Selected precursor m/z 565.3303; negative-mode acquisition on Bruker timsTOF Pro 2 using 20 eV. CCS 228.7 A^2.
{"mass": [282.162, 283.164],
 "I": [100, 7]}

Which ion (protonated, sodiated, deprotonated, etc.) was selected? [2M-H]-
Formula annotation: C17H21N3O
